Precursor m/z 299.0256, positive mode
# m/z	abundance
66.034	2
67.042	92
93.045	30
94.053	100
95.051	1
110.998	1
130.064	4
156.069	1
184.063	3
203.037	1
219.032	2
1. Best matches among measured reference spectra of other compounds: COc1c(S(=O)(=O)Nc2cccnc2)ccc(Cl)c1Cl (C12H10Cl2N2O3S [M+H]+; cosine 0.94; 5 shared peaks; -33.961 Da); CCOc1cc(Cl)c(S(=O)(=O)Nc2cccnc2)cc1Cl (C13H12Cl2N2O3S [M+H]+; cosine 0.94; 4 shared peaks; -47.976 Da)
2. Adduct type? [M+H]+
3. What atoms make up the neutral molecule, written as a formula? C12H11ClN2O3S
4. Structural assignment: COc1ccc(Cl)cc1S(=O)(=O)Nc1cccnc1
5. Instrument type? Bruker timsTOF Pro 2
6. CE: 60 eV
7. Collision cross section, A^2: 166.2
